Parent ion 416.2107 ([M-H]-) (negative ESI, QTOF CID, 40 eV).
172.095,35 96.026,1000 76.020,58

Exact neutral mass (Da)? 417.2176. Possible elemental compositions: C21H28FN5O3 (+0.9 ppm), C15H34Cl2FN7O (-1.5 ppm), C17H32F4N3O2P (+2.8 ppm), C14H33F2N7OS2 (+5.7 ppm), C16H35NO11 (-7.3 ppm); 83 CHNOPSFCl formulas within 10 ppm. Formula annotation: C21H28FN5O3. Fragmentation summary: 96.026 C5H3FN-. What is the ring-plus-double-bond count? 10. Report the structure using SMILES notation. COCCn1cc(C2C(CNC(=O)c3ccncc3F)CC(=O)N2C(C)(C)C)cn1.
